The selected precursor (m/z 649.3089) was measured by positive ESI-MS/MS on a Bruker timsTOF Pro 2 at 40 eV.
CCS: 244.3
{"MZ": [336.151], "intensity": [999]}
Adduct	[2M+Na]+
Formula	C15H21F2N3O2
